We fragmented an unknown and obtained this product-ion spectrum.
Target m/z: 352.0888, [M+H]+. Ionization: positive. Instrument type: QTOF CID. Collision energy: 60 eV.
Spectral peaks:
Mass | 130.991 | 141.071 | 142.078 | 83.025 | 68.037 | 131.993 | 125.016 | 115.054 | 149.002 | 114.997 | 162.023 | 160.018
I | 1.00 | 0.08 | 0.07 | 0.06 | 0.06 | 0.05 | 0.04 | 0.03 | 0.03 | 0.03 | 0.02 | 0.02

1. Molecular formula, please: C16H18ClN3O2S
2. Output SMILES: CCn1nccc1S(=O)(=O)N1CC=C(c2ccccc2Cl)CC1
